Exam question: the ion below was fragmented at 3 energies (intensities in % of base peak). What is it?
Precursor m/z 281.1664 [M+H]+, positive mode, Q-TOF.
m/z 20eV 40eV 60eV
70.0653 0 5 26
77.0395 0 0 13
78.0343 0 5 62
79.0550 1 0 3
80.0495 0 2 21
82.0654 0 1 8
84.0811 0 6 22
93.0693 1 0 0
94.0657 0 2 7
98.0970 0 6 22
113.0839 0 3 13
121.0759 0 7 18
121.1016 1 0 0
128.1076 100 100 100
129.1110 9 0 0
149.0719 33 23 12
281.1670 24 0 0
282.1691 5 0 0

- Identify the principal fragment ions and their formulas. 128.1076 C7H14NO+, 121.0759 C7H9N2+, 113.0839 C6H11NO+, 98.0970 C6H12N+, 84.0811 C5H10N+, 80.0495 C5H6N+, 78.0343 C5H4N+, 70.0653 C4H8N+
- What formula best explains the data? C15H21FN2O2
- What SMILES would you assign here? Cc1ccc(NC(=O)C(C)N2CCOC(C)C2)cc1F
